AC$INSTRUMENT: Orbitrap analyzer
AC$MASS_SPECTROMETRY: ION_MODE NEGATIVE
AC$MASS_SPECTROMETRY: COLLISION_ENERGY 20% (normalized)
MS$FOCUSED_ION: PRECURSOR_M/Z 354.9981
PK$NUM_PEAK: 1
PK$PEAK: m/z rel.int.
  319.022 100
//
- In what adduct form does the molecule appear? [M+Cl]-
- What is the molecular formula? C14H12N2O3S2
- PRECURSOR_FORMULA: C14H12ClN2O3S2-
- MS2 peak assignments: 319.022 C14H11N2O3S2-
- What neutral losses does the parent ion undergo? ClH (hydrogen chloride) to 319.022
- Write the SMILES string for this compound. c1(Nc2ccc(S(C)(=O)=O)cc2)nc(-c2ccoc2)cs1
